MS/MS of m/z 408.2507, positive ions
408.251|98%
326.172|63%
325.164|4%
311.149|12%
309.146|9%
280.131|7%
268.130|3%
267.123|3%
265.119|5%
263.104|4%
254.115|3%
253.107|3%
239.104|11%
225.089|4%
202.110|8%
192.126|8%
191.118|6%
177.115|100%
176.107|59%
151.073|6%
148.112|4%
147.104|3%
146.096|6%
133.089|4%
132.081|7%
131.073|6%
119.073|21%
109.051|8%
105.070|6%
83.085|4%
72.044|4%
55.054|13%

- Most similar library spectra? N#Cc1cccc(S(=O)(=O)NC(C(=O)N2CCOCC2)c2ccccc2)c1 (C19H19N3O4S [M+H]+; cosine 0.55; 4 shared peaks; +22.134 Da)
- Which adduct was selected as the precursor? [M+H]+
- Neutral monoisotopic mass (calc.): 407.2434
- Formulas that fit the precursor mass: C22H29N7O (+0.2 ppm), C14H33N9O3S (+1.8 ppm), C27H31F2N (+2.4 ppm), C21H33N3O5 (+3.4 ppm), C11H31F2N9O5 (+4.4 ppm); 24 CHNOPSFCl formulas within 5 ppm
- Suggest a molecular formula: C22H29N7O
- Single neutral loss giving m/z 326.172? C6H10
- Chemotaxonomic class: Organoheterocyclic compounds > Oxazinanes > Morpholines
- Connectivity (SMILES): Cc1cc(N2CCOCC2)ccc1Nc1nc(NC2CCCCC2)c2[nH]cnc2n1
- MS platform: Orbitrap ID-X
- CE: stepped or merged NCE 20/60
